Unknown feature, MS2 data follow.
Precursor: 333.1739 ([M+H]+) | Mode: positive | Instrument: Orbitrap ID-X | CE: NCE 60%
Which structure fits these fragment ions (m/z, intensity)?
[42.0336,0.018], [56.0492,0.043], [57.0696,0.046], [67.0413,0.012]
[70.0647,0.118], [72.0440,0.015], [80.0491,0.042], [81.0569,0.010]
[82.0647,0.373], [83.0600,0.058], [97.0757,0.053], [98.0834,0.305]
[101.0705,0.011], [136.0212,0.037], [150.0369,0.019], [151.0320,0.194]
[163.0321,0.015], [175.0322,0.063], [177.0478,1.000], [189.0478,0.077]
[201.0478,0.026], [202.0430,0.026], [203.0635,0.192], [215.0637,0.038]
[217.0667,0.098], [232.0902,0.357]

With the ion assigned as [M+H]+, the free molecule has mass 333.1739 - 1.0073 = 332.1666.
Only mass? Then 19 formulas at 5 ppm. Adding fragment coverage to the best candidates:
C16H26ClFN2O2 -0.2 ppm, 81%
C17H24N4OS -1.4 ppm, 100%
C11H23F3N4O4 -1.6 ppm, 73%
C14H22F2N4O3 +1.9 ppm, 49%
C10H21FN10S +3.3 ppm, 94%
Anyone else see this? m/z 72.0440 fits C3H6NO+ from C17H24N4OS but nothing from C10H21FN10S.
Final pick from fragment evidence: C17H24N4OS, at -1.4 ppm, RDBE 8.
What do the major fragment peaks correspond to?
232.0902 C12H14N3S+, loss of C5H11NO
217.0667 C11H11N3S+, loss of C6H14NO
203.0635 C11H11N2S+, loss of C6H14N2O
189.0478 C10H9N2S+, loss of C7H16N2O
177.0478 C9H9N2S+, loss of C8H16N2O
151.0320 C7H7N2S+, loss of C10H18N2O
98.0834 C5H10N2+, loss of C12H15N2OS
82.0647 C5H8N+, loss of C12H17N3OS
70.0647 C4H8N+, loss of C13H17N3OS
These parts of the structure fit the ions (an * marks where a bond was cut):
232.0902 *CN1CCN(c2nsc3ccccc23)CC1
217.0667 *N1CCN(c2nsc3ccccc23)CC1
203.0635 *CCN(CC*)c1nsc2ccccc12
151.0320 *N(*)c1nsc2ccccc12
Identified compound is 2-[4-(1,2-benzothiazol-3-yl)piperazin-1-yl]-N-tert-butylacetamide; C17H24N4OS; CC(C)(C)NC(=O)CN1CCN(c2nsc3ccccc23)CC1
